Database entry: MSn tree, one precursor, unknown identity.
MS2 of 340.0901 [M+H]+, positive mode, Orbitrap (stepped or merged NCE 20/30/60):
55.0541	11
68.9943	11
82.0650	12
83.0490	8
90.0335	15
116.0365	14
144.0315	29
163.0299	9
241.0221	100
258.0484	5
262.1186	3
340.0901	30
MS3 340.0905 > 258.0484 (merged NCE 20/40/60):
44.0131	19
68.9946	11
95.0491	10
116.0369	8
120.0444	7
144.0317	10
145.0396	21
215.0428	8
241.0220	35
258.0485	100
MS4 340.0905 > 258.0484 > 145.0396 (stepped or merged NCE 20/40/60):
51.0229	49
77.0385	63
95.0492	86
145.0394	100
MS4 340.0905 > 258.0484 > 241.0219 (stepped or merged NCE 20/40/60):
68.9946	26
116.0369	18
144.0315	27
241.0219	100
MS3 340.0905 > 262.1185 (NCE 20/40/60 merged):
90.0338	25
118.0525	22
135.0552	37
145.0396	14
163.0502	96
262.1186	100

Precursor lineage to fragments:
C15H13F3N3O3+ -(C5H6O)-> C10H7F3N3O2+ -(C2H2F3NO)-> C8H5N2O+
C15H13F3N3O3+ -(C5H6O)-> C10H7F3N3O2+ -(H3N)-> C10H4F3N2O2+
{"formula": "C15H12F3N3O3", "smiles": "O=C(c1cccc(-c2noc(C(F)(F)F)n2)c1)N1C2COCC1C2"}
